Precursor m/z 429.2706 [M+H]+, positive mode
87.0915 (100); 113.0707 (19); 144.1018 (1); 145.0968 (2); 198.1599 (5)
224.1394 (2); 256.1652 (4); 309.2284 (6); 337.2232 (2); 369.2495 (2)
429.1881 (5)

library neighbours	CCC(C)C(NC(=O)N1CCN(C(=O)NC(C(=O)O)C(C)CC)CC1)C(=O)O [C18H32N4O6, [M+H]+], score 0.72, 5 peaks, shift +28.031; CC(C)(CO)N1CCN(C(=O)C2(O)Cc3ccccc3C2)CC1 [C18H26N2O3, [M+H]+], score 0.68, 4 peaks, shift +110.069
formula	C20H36N4O6
groups	ester, methoxy, urea, piperazine
smiles	C(NC(=O)N1CCN(C(=O)NC(C(=O)OC)C(C)CC)CC1)(C(=O)OC)C(C)CC
instrument	Orbitrap ID-X
collision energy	NCE 30
